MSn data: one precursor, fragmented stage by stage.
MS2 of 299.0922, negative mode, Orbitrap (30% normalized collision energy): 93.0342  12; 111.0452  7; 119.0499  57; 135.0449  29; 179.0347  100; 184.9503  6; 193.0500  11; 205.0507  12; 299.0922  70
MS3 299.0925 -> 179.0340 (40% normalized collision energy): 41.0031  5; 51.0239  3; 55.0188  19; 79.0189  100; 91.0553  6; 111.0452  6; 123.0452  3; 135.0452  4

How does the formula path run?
C17H15O5- -(C8H8O)-> C9H7O4-
1. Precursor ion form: [M-H]-
2. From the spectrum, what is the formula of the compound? C17H16O5
3. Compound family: Flavans
4. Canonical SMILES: Cc1c(O)c(C)c2c(c1O)C(=O)CC(c1ccc(O)cc1)O2
5. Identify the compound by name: Farrerol
6. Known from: Rhododendron dauricum, Rhododendron farrerae, Bauhinia glauca, among others
